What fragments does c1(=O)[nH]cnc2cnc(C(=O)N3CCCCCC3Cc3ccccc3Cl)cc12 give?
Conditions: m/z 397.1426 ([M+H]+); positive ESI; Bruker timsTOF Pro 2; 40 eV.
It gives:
  116.063 = 6 <C9H8+>
  125.017 = 46 <C7H6Cl+>
  130.078 = 4 <C10H10+>
  139.033 = 4 <C8H8Cl+>
  146.036 = 100
  151.032 = 23 <C9H8Cl+>
  164.047 = 21
  165.048 = 13 <C10H10Cl+>
  173.048 = 9
  174.031 = 72
  191.057 = 6 <C8H7N4O2+>
  192.041 = 8
